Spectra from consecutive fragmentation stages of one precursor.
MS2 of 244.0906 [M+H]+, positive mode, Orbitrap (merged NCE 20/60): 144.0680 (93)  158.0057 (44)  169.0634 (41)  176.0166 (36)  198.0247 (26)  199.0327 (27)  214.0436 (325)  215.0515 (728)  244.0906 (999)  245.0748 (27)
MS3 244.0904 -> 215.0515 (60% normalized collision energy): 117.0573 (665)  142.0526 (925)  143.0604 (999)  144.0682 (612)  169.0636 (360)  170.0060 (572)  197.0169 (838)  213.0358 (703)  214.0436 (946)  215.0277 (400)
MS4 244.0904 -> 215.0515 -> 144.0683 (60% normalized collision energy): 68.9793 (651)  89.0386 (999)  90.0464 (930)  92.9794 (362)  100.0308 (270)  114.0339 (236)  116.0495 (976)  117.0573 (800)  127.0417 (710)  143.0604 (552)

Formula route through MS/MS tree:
C13H14N3S+ -(C2H5)-> C11H9N3S+
- Which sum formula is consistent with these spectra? C13H13N3S
- So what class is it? Organoheterocyclic compounds > Quinolines and derivatives > Aminoquinolines and derivatives
- Structure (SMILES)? CCCc1nc2c(N)nc3ccccc3c2s1
